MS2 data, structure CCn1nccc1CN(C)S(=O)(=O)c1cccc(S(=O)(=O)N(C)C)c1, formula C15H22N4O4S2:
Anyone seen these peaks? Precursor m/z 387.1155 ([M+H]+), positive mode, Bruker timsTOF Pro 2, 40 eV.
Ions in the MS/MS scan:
81.046   22 C4H5N2+, 95.061   8 C5H7N2+, 108.081   4, 109.077   29 C6H9N2+, 110.077   19, 124.087   8 C6H10N3+, 136.076   8, 138.104   5 C7H12N3+, 184.044   100 C8H10NO2S+, 248.005   15 C8H10NO4S2+, 291.047   10 C10H15N2O4S2+, 387.117   2 C15H23N4O4S2+.
